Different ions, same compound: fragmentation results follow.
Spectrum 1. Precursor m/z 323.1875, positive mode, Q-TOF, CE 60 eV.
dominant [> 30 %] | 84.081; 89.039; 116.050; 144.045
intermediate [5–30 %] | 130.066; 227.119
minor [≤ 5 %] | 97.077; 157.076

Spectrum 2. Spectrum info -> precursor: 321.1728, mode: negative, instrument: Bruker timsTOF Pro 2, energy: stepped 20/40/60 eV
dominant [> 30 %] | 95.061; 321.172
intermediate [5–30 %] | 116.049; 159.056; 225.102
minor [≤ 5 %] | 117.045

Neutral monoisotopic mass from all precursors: 322.1802 from 323.1875 as [M+H]+; 322.1801 from 321.1728 as [M-H]-.
Elemental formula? C19H22N4O
Write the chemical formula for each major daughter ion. from the [M-H]- precursor, 225.102 C14H13N2O-; 159.056 C9H7N2O-; 116.049 C8H6N-; 95.061 C5H7N2-
Structure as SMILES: c1(C)cc(C)nn1CC1CCCN1C(=O)c1cc2ccccc2[nH]1
